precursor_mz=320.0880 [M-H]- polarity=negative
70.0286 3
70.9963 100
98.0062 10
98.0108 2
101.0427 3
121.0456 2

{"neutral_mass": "321.0947", "candidate_formulas": "C15H16FN3O2S (+1.7 ppm), C14H15N3O6 (-2.5 ppm), C10H11F4N7O (-2.6 ppm), C11H22ClF2NO3S (-7.5 ppm); 60 CHNOPSFCl formulas within 10 ppm", "formula": "C15H16FN3O2S", "rdbe": "9", "smiles": "c1cc(CC(CNC(=O)c2scnc2C)C(N)=O)ccc1F", "instrument": "Bruker timsTOF Pro 2", "collision_energy": "60 eV", "ccs": "173.1"}
